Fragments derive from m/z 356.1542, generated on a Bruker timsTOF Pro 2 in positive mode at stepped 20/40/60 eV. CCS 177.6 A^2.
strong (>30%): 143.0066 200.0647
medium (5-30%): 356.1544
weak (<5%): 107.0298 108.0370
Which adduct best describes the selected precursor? [M+H]+
Composition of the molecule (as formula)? C17H23ClFN3O2
Substructure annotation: amide; tertiary amine; benzene ring; piperidine; aryl fluoride; aryl chloride
Identify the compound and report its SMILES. CC(C(=O)N1CCCC(C(N)=O)C1)N(C)Cc1cc(Cl)ccc1F
